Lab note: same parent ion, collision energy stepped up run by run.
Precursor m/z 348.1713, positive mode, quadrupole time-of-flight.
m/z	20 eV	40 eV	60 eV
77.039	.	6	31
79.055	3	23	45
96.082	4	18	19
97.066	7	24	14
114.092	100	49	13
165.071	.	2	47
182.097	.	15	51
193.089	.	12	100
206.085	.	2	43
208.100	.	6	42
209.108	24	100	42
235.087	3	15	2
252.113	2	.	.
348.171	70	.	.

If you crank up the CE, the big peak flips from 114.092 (C6H12NO+) to 193.089 (C14H11N+).
- Identify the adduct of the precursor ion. [M+H]+
- Which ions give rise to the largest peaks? 235.087 C15H11N2O+; 209.108 C14H13N2+; 208.100 C14H12N2+; 206.085 C14H10N2+; 193.089 C14H11N+; 114.092 C6H12NO+; 97.066 C6H9O+; 96.082 C6H10N+
- Composition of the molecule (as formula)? C21H21N3O2
- Structure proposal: C12CCC(CC1NC(=O)Nc1c(-c3ccccc3)[nH]c3ccccc13)O2
